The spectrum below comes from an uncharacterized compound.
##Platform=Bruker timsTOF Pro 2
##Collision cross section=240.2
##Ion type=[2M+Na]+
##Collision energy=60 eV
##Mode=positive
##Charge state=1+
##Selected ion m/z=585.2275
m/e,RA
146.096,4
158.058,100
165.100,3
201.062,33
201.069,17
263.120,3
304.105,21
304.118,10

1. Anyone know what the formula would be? C13H19N3O2S
2. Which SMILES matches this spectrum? Cc1cc(C)c(CNC(=O)N2CCSCC2)c(=O)[nH]1
